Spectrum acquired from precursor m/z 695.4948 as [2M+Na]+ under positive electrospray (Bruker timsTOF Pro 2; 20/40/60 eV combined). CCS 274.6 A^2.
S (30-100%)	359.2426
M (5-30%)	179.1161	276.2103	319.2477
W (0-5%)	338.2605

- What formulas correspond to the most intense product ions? 359.2426 C18H32N4NaO2+; 319.2477 C16H32N4NaO+; 179.1161 C8H16N2NaO+
- Can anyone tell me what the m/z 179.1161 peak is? C8H16N2NaO+
- Deduce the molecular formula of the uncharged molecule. C18H32N4O2
- What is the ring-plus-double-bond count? 5
- Moieties: amide, alcohol, tertiary amine, piperazine, pyrazole
- Structure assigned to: 2-[(2R,6S)-4-[5-ethyl-1-(2-methylpropyl)-1H-pyrazole-4-carbonyl]-2,6-dimethylpiperazin-1-yl]ethan-1-ol
- Which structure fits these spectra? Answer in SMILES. CCc1c(C(=O)N2CC(C)N(CCO)C(C)C2)cnn1CC(C)C
